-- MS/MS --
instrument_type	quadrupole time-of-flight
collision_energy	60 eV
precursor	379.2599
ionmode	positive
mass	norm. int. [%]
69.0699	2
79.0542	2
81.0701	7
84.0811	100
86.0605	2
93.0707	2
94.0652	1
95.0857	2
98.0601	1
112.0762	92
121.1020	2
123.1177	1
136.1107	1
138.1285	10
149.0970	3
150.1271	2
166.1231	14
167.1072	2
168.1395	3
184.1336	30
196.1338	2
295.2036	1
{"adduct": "[M+H]+", "neutral_mass": "378.2519", "precursor_ion": "C21H35N2O4+", "fragments": "184.1336 C10H18NO2+, 166.1231 C10H16NO+, 138.1285 C9H16N+, 112.0762 C6H10NO+, 84.0811 C5H10N+", "diagnostic_ions": "84.0811 = tetrahydropyridinium (piperidine type)", "formula": "C21H34N2O4", "rdbe": "6", "groups": "carboxylic acid; amide; piperidine", "smiles": "C(C)(CC)C(=O)N1CCCC(C(=O)N2CCC(C(=O)O)C3CCCCC32)C1", "name": "1-[1-(2-methylbutanoyl)piperidine-3-carbonyl]-decahydroquinoline-4-carboxylic acid"}
